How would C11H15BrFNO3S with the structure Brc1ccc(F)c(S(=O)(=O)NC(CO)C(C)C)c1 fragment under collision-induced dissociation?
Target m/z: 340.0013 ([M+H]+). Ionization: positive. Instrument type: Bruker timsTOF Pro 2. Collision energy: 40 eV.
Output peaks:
69.0703: 5%
94.0208: 12%
172.9399: 79%
174.9385: 100%
188.9384: 5%
200.9428: 9%
200.9463: 36%
202.9479: 7%
207.0277: 3%
236.9022: 35%
CCS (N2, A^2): 161.2
